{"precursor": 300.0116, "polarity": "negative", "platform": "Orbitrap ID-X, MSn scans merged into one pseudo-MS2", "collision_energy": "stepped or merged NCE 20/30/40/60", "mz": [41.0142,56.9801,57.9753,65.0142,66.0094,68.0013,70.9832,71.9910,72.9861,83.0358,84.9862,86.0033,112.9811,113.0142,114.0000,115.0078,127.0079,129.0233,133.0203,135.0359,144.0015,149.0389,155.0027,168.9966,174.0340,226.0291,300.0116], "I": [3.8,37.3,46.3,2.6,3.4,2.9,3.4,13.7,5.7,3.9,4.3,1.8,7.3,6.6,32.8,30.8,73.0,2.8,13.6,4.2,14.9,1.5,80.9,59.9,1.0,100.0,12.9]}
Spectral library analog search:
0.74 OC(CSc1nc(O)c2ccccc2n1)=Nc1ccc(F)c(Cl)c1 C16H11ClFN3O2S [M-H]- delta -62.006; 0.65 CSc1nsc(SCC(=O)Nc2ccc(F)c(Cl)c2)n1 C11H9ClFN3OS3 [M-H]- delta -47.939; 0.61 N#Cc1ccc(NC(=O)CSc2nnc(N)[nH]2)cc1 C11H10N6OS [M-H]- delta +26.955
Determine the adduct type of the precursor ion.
[M-H]-
What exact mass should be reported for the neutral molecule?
301.0200
Formulas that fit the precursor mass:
C7H7ClF3N5O3 (-0.2 ppm), C11H10ClFN3O2P (+1.9 ppm), C10H9ClFN5OS (-3.9 ppm), C8H12ClNO9 (-3.9 ppm), C12H12ClNO4S (+4.4 ppm); 30 CHNOPSFCl formulas within 5 ppm
Elemental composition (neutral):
C10H9ClFN5OS
What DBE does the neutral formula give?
8
Structural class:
Benzenoids > Benzene and substituted derivatives > Anilides
Proposed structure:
Nc1nc(SCC(=O)Nc2ccc(F)c(Cl)c2)n[nH]1
